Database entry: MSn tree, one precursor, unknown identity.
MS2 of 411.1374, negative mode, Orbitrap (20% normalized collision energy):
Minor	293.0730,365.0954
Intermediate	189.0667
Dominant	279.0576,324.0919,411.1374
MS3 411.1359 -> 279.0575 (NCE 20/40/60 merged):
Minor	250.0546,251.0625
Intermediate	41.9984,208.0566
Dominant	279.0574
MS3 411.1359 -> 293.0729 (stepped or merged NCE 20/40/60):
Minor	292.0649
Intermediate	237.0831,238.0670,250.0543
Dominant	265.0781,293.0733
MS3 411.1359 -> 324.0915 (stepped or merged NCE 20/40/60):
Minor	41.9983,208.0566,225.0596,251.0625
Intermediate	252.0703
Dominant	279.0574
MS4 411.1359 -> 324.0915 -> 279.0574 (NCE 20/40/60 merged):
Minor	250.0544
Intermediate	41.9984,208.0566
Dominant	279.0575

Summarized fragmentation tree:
C22H20FN2O5- -(C6H12O3)-> C16H8FN2O2-
C22H20FN2O5- -(C5H10O3)-> C17H10FN2O2-
C22H20FN2O5- -(C4H7O2)-> C18H13FN2O3- -(C2H5O)-> C16H8FN2O2-
adduct: [M-H]-
formula: C22H21FN2O5
name: ETHYL 2-{[2-(4-FLUOROPHENYL)-6-(2-METHOXYACETAMIDO)QUINOLIN-4-YL]OXY}ACETATE
smiles: CCOC(=O)COc1cc(-c2ccc(F)cc2)nc2ccc(NC(=O)COC)cc12
